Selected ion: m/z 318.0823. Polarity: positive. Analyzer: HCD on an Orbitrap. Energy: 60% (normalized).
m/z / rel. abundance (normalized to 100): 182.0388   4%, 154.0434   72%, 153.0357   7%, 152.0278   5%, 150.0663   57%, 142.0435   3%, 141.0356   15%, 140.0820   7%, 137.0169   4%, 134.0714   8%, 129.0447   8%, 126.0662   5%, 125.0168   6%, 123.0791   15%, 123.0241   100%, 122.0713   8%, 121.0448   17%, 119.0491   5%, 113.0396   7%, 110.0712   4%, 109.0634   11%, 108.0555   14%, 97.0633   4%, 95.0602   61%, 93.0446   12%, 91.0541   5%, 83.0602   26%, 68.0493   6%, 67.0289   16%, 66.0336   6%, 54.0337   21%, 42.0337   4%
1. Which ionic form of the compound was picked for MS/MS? [M+H]+
2. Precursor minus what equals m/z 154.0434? C8H5FN2O
3. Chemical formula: C14H12FN5OS
4. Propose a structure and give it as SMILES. Cc1cc(N)nc(SCc2nnc(-c3ccc(F)cc3)o2)n1
